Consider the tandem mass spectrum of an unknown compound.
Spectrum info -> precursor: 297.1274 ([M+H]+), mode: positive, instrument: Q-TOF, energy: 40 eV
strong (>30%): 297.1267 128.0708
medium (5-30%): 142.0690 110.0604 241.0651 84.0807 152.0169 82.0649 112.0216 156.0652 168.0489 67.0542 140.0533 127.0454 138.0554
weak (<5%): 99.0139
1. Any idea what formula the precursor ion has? C14H21N2O3S+
2. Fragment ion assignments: 241.0651 C10H13N2O3S+; 142.0690 C7H12NS+; 128.0708 C6H10NO2+; 110.0604 C6H8NO+; 84.0807 C5H10N+
3. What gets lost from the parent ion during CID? C4H8 (butene) to 241.0651
4. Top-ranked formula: C14H20N2O3S
5. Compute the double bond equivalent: 6
6. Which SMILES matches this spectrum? CC(C)(C)c1ncsc1C(=O)N1CCC(C(=O)O)CC1
